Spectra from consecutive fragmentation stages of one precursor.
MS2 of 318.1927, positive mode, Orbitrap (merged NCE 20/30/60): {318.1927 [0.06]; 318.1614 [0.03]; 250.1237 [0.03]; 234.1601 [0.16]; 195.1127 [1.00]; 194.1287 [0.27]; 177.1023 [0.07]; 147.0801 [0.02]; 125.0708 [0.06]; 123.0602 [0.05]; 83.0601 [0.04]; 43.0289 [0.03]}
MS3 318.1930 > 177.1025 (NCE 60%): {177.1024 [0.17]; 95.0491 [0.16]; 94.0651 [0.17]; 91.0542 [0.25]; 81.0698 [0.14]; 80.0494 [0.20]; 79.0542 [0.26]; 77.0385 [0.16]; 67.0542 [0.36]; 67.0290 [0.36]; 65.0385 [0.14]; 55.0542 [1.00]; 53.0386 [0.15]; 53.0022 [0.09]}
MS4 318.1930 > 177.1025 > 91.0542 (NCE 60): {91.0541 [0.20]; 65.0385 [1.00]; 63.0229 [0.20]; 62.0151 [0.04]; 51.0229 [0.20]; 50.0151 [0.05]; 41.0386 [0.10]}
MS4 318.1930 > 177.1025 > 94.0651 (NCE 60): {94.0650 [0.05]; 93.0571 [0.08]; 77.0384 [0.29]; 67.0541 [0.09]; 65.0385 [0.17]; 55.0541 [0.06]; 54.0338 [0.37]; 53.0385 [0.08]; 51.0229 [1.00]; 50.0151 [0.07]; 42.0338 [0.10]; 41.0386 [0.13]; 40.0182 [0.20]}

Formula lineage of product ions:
C16H24N5O2+ -(C6H11N3O)-> C10H13N2O+
Which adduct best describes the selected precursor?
[M+H]+
What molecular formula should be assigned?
C16H23N5O2
Molecule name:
3-cyclohexyl-N-[2-(5-methyl-1,2,4-oxadiazol-3-yl)propan-2-yl]-1H-pyrazole-5-carboxamide
Can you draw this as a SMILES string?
Cc1nc(C(C)(C)NC(=O)c2cc(C3CCCCC3)[nH]n2)no1
